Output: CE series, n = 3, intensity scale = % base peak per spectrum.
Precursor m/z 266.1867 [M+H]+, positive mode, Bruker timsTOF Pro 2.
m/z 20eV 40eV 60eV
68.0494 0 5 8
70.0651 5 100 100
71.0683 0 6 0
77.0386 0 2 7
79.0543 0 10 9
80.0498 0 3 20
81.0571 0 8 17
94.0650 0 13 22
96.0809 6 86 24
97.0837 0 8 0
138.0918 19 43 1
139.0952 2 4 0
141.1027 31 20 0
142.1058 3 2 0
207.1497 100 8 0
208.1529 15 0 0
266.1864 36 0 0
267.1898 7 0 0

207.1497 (C12H19N2O+) dominates at low energy and 70.0651 (C4H8N+) at high energy.
Fragments: 207.1497 C12H19N2O+, 141.1027 C7H13N2O+, 138.0918 C8H12NO+, 96.0809 C6H10N+, 94.0650 C6H8N+, 81.0571 C5H7N+, 80.0498 C5H6N+, 70.0651 C4H8N+
Formula: C14H23N3O2
Smiles: CNC(=O)C1CCCN1Cc1ncc(C(C)(C)C)o1
Name: 1-[(5-tert-butyl-1,3-oxazol-2-yl)methyl]-N-methylpyrrolidine-2-carboxamide
